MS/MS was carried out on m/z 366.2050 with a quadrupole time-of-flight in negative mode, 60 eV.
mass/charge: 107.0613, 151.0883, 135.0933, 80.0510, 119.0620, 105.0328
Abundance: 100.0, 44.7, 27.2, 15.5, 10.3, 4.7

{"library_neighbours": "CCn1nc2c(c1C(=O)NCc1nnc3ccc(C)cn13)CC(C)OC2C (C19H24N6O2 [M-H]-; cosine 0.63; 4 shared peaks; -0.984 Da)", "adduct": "[M+HCOO]-", "neutral_mass": "321.2052", "formula": "C17H27N3O3", "fragments": "151.0883 C8H11N2O-; 135.0933 C8H11N2-; 119.0620 C7H7N2-; 107.0613 C6H7N2-; 80.0510 C5H6N-", "groups": "amide; alcohol; pyrazole", "smiles": "CCn1nc2c(c1C(=O)NCCC1CC(O)C1)CC(C)OC2C"}
